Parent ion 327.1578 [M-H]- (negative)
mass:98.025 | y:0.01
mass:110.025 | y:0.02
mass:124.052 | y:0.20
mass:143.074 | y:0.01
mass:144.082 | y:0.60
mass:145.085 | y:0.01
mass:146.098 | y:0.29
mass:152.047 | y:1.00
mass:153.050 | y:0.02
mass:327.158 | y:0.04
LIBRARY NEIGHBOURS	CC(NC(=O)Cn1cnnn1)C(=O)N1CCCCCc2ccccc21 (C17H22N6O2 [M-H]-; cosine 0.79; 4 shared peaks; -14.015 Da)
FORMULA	C16H20N6O2
SMILES	Cc1cc2c(cc1C)N(C(=O)C(C)NC(=O)Cn1cnnn1)CC2
INSTRUMENT	Bruker timsTOF Pro 2
COLLISION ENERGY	stepped 20/40/60 eV
CCS	183.9
